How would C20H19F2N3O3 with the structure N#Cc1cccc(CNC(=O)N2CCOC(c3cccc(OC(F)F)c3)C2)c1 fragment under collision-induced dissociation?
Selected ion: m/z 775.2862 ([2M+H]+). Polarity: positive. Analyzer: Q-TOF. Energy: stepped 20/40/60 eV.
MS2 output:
(388.147, 100) (C20H20F2N3O3+); (320.139, 15) (C19H18N3O2+); (206.081, 10) (C11H12NO3+); (190.087, 9); (162.093, 3); (116.049, 3) (C8H6N+)
CCS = 261.2
